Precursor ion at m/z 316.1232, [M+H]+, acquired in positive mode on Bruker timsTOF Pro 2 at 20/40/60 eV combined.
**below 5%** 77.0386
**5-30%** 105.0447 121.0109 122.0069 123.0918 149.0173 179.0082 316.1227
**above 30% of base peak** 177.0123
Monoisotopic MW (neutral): 315.1154
Which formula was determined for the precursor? C15H18N5OS+
Product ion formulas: 177.0123 C8H5N2OS+; 123.0918 C7H11N2+; 105.0447 C6H5N2+
m/z 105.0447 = C6H5N2+
Top-ranked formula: C15H17N5OS
Functional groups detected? amide; thiophene; pyrazole
Resolved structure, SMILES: Cc1n[nH]c(C)c1CCNC(=O)c1ccc(-c2cc[nH]n2)s1
